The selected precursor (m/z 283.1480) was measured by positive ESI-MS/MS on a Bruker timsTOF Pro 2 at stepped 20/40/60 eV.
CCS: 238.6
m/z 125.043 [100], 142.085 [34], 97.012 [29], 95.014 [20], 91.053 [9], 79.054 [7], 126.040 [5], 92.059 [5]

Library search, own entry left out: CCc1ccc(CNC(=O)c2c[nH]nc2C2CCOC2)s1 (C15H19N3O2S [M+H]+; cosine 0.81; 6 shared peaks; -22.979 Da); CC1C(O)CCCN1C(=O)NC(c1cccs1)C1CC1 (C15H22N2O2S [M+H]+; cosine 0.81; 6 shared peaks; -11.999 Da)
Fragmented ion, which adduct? [M+H]+
Neutral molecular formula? C14H22N2O2S
Which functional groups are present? amide; thiophene
Top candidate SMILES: CCc1ccsc1CNC(=O)CNC(=O)C(C)(C)C
